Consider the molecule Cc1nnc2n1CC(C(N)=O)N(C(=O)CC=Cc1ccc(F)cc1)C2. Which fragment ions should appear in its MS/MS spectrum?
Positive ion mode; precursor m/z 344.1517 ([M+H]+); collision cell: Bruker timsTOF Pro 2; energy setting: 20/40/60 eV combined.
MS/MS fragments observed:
Big peaks (above 30% of base peak) | 344.153	135.062
Mid-size peaks (5-30%) | 96.057	327.126	182.105	115.055	137.083	133.046	109.046	165.078
Small peaks (below 5%) | 299.131	111.068
